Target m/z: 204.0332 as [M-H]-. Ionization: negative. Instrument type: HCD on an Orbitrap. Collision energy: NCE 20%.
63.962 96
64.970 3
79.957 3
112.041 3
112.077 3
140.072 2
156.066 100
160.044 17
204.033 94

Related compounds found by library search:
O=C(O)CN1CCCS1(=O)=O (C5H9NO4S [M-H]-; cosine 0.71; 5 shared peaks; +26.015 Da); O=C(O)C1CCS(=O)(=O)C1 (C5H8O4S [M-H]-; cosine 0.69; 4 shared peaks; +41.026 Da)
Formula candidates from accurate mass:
C10H8ClN3 (-1.0 ppm), C7H11NO4S (-2.0 ppm), C8H4FN5O (+2.4 ppm), C5H5F2N5O2 (-3.2 ppm), C8H12FNS2 (+4.7 ppm)
Which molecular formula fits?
C7H11NO4S
Which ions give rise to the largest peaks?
160.044 C6H10NO2S-, 112.077 C6H10NO-, 112.041 C5H6NO2-, 64.970 HO2S-, 63.962 O2S-
Structure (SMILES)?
O=C(O)C12CCCN1S(=O)(=O)CC2
